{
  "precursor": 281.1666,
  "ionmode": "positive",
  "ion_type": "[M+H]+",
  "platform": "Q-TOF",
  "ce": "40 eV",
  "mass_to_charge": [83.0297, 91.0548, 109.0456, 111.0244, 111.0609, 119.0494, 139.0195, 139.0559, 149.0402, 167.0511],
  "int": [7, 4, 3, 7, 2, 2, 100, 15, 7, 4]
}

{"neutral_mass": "280.1587", "precursor_ion": "C15H22FN2O2+", "fragments": "139.0559 C8H8FO+, 139.0195 C7H4FO2+, 83.0297 C5H4F+", "formula": "C15H21FN2O2", "groups": "amide; secondary amine; benzene ring; piperazine; aryl fluoride", "smiles": "CCOc1c(F)cccc1C(=O)N1CC(C)NC(C)C1"}
